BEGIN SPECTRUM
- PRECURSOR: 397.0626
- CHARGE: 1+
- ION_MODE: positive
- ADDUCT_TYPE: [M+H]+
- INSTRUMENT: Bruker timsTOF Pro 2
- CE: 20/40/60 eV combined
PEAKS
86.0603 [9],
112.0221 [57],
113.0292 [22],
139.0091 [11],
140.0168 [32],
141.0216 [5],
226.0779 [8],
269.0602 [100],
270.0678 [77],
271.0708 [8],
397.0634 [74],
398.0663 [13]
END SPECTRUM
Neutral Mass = 396.0547
Precursor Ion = C17H18ClN2O5S+
Fragments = 140.0168 C6H6NOS+, 112.0221 C5H6NS+, 86.0603 C4H8NO+
Formula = C17H17ClN2O5S
Rdbe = 10
Groups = carboxylic acid; amide; benzene ring; morpholine; thiazole; aryl chloride
Smiles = Cc1nc(COc2ccc(Cl)cc2)sc1C(=O)N1CCOCC1C(=O)O
